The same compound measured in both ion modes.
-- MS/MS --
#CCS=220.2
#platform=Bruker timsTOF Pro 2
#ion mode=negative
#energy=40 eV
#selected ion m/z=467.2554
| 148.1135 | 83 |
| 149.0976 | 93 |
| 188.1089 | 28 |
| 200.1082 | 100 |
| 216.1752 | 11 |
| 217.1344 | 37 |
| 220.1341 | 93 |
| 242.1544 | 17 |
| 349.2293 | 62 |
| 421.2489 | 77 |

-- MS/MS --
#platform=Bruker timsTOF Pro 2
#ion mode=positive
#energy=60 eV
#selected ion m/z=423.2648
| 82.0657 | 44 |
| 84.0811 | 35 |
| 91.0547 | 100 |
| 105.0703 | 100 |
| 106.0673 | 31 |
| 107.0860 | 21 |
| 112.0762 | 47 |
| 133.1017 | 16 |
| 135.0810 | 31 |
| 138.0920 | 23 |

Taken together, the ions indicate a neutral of 422.2572 from 467.2554 as [M+HCOO]-; 422.2575 from 423.2648 as [M+H]+.
Question: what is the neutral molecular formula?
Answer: C26H34N2O3
Question: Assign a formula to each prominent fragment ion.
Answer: from the [M+HCOO]- precursor, 421.2489 C26H33N2O3-, 220.1341 C13H18NO2-, 200.1082 C13H14NO-, 149.0976 C10H13O-, 148.1135 C10H14N-
Question: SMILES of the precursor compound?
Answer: Cc1cc(OC(C)C(=O)N2CCC(C(=O)NCc3ccccc3)CC2)ccc1C(C)C
Question: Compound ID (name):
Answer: N-benzyl-1-{2-[3-methyl-4-(propan-2-yl)phenoxy]propanoyl}piperidine-4-carboxamide
